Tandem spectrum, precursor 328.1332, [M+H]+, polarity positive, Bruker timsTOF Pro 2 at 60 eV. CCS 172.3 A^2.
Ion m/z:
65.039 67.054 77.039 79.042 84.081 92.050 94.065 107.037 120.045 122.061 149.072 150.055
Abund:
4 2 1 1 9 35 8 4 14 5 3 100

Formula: C14H21N3O4S
Fragments: 150.055 C8H8NO2+, 120.045 C7H6NO+, 94.065 C6H8N+, 92.050 C6H6N+, 84.081 C5H10N+
Diagnostic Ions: 84.081 = tetrahydropyridinium (piperidine type)
Smiles: C1(NC(=O)c2ccc(C)n(C)c2=O)CCCN(S(C)(=O)=O)C1
